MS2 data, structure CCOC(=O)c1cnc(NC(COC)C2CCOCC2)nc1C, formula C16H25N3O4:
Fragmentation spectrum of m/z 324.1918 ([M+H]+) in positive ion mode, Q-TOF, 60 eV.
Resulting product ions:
```
mz 77.0391 abund 0.460 C6H5+
mz 79.0546 abund 0.340 C6H7+
mz 81.0454 abund 0.089
mz 81.0704 abund 0.262 C6H9+
mz 83.0497 abund 0.251 C5H7O+
mz 91.0547 abund 0.255 C7H7+
mz 93.0453 abund 0.110 C5H5N2+
mz 94.0293 abund 0.340
mz 95.0249 abund 0.120
mz 108.0559 abund 0.248 C5H6N3+
mz 112.0395 abund 0.077
mz 120.0559 abund 0.085 C6H6N3+
mz 132.0561 abund 0.079 C7H6N3+
mz 136.0511 abund 0.727 C6H6N3O+
mz 137.0347 abund 0.162 C6H5N2O2+
mz 148.0510 abund 0.550 C7H6N3O+
mz 154.0614 abund 0.719 C6H8N3O2+
mz 166.0614 abund 1.000 C7H8N3O2+
mz 178.0612 abund 0.337 C8H8N3O2+
mz 218.0926 abund 0.063 C11H12N3O2+
```
Collision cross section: 181.9
